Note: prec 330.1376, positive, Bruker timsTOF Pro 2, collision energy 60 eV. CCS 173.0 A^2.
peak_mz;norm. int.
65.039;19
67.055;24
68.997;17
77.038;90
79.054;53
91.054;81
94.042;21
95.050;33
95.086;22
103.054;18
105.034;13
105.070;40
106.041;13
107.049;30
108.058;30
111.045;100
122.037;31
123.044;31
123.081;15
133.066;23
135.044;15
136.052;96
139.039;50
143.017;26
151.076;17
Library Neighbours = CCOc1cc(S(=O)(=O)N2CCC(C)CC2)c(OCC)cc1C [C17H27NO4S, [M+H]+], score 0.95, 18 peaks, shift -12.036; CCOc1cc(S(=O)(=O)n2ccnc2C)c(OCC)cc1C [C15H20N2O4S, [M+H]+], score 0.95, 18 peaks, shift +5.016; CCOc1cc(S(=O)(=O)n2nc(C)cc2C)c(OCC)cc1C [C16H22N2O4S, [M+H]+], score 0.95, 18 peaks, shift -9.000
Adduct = [M+H]+
Formula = C15H23NO5S
Fragments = 151.076 C9H11O2+, 133.066 C9H9O+, 105.070 C8H9+, 103.054 C8H7+, 77.038 C6H5+
Diagnostic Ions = 77.038 = phenyl
Smiles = CCOc1cc(S(=O)(=O)N2CCOCC2)c(OCC)cc1C
Name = 4-(2,5-diethoxy-4-methylbenzenesulfonyl)morpholine
